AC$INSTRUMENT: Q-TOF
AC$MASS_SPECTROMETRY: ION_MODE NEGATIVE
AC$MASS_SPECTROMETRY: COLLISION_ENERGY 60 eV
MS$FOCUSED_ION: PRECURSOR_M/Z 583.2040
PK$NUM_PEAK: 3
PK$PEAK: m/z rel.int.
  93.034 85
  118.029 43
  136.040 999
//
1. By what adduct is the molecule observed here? [2M-H]-
2. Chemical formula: C14H16N2O5
3. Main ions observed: 136.040 C7H6NO2-; 118.029 C7H4NO-; 93.034 C6H5O-
4. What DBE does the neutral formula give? 8
5. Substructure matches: carboxylic acid; amide; benzene ring; pyrrolidine
6. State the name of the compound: 1-[2-(4-carbamoylphenoxy)acetyl]pyrrolidine-2-carboxylic acid
7. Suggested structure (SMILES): c1(OCC(=O)N2CCCC2C(=O)O)ccc(C(N)=O)cc1
